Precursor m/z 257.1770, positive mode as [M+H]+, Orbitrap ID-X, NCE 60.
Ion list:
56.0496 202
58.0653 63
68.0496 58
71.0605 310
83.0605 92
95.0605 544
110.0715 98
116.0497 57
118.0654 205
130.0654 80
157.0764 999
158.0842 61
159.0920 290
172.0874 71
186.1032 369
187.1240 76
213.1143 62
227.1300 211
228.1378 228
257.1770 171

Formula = C15H20N4
Groups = aniline nitrogen, benzene ring, pyrimidine
Name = N-ethyl-1,2-dimethyl-6-methylimino-N-phenylpyrimidin-4-amine
Smiles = CCN(c1ccccc1)c1cc(=NC)n(C)c(C)n1
